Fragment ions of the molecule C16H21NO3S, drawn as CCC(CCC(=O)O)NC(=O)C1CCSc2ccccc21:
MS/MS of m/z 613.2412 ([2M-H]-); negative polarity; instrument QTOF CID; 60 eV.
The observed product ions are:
BEGIN PEAKS
(112.075,7) <C6H10NO->
(130.087,100) <C6H12NO2->
(149.042,25) <C9H9S->
(306.116,24) <C16H20NO3S->
END PEAKS
